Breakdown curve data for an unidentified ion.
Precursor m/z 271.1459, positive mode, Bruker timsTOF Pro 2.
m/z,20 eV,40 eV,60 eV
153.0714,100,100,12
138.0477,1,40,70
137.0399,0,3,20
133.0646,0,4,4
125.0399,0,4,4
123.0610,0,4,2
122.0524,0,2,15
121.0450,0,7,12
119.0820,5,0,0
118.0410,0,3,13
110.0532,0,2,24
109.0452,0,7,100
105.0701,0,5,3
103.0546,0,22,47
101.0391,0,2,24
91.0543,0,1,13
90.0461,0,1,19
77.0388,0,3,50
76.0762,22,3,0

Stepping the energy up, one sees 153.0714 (C9H10FO+) lose its lead to 109.0452 (C7H6F+).
Ion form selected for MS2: [M+H]+
Assigned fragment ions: 153.0714 C9H10FO+; 138.0477 C8H7FO+; 137.0399 C8H6FO+; 122.0524 C8H7F+; 121.0450 C8H6F+; 118.0410 C8H6O+; 110.0532 C7H7F+; 109.0452 C7H6F+
From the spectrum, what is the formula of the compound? C13H19FN2O3
Suggested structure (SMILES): COc1ccc(C(C)NC(=O)NCC(C)O)cc1F
